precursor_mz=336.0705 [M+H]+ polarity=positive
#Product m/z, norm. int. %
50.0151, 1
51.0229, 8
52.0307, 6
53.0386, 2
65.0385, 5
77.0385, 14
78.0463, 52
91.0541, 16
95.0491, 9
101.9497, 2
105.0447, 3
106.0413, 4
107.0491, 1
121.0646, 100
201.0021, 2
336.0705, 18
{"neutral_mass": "335.0633", "formula": "C15H18BrN3O", "fragments": "121.0646 C8H9O+, 91.0541 C7H7+, 78.0463 C6H6+", "smiles": "COc1ccc(CN2CC(Cn3cc(Br)cn3)C2)cc1", "instrument": "Orbitrap ID-X, MSn scans merged into one pseudo-MS2", "collision_energy": "NCE 20/30/40/60 merged"}
